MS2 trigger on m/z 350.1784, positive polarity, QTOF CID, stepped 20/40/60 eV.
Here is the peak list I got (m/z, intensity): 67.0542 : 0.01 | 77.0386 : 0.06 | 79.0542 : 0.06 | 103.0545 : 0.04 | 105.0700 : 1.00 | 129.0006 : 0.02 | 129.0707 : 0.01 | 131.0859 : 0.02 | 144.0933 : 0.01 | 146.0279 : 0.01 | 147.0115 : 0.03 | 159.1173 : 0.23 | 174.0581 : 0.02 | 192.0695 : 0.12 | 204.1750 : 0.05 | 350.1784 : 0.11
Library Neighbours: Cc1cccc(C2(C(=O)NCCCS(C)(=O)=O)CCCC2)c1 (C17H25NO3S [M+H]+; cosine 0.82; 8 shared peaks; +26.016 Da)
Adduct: [M+H]+
Candidate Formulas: C19H27NO3S (-0.1 ppm), C9H25F2N7O3S (+1.0 ppm), C19H25ClFN3 (-2.8 ppm), C16H29Cl2N3O (+6.7 ppm), C15H29ClN3O2P (+7.3 ppm); 41 CHNOPSFCl formulas within 10 ppm
Formula: C19H27NO3S
Name: N-[1-cyclopropyl-2-(4-methylphenyl)ethyl]-N-ethyl-1,1-dioxo-1lambda6-thiolane-3-carboxamide
Smiles: CCN(C(=O)C1CCS(=O)(=O)C1)C(Cc1ccc(C)cc1)C1CC1
